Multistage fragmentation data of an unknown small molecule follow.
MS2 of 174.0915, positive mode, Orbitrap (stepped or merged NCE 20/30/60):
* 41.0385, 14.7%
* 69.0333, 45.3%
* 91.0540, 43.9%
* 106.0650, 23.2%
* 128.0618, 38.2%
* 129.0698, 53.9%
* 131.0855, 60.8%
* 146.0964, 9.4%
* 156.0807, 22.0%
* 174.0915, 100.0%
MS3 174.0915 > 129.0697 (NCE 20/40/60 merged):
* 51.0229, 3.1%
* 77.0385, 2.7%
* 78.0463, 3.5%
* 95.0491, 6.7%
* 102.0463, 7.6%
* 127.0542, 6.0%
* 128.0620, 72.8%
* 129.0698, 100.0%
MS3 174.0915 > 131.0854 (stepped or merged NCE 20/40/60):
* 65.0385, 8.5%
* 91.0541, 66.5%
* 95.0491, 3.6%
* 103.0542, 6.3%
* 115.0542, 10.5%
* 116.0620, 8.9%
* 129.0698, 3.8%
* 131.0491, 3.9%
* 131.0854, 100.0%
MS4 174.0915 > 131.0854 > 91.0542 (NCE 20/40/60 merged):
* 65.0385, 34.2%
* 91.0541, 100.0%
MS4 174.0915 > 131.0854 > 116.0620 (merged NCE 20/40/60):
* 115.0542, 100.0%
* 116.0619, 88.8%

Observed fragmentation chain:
C11H12NO+ -(CH3NO)-> C10H9+
C11H12NO+ -(CHNO)-> C10H11+ -(C3H4)-> C7H7+
C11H12NO+ -(CHNO)-> C10H11+ -(CH3)-> C9H8+
What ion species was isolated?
[M+H-H2O]+
What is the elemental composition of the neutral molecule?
C11H13NO2
Structure, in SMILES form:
C1(c2ccccc2)NCCC1C(=O)O
Name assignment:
2-phenylpyrrolidine-3-carboxylic acid
